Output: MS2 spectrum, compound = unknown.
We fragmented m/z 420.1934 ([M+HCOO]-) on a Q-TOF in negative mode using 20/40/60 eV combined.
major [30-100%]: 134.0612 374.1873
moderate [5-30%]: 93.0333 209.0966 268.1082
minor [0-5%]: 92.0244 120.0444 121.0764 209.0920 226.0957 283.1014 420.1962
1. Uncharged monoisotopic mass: 375.1947
2. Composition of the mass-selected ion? C24H26N3O4-
3. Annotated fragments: 374.1873 C23H24N3O2-, 268.1082 C15H14N3O2-, 209.0966 C15H13O-, 134.0612 C8H8NO-, 93.0333 C6H5O-
4. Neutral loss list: CH2O2 (formic acid from the adduct) to 374.1873
5. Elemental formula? C23H25N3O2
6. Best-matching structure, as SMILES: CC(NC(=O)C1CC1c1cnn(C)c1)c1cccc(OCc2ccccc2)c1
